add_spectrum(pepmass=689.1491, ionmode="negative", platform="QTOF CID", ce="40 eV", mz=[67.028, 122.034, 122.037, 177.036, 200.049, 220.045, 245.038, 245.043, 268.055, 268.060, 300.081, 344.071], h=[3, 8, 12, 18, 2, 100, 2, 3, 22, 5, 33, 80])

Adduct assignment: [2M-H]-. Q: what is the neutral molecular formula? C16H15N3O4S. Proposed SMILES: COCc1c(C(=O)Nc2ccn(CC(=O)O)n2)sc2ccccc12.
